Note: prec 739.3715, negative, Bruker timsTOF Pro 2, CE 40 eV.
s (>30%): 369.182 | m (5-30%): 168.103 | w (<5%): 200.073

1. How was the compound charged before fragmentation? [2M-H]-
2. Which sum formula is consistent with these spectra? C21H26N2O4
3. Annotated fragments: 369.182 C21H25N2O4-; 168.103 C9H14NO2-
4. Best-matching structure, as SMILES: O=C1Cc2cc(CCCC(=O)N3C(C(=O)O)CC4CCCCC43)ccc2N1
